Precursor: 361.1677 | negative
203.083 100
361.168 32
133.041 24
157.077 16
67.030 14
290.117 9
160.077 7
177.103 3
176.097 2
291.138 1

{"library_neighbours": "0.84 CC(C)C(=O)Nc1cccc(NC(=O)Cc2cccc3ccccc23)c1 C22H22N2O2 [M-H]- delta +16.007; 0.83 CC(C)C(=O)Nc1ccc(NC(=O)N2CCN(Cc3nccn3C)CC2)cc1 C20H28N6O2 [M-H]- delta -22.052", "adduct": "[M-H]-", "neutral_mass": "362.1743", "formula": "C21H22N4O2", "smiles": "CC(C)C(=O)Nc1ccc(NC(=O)c2ccc(Cn3cccn3)cc2)cc1", "instrument": "Bruker timsTOF Pro 2", "collision_energy": "40 eV", "ccs": "203.6"}
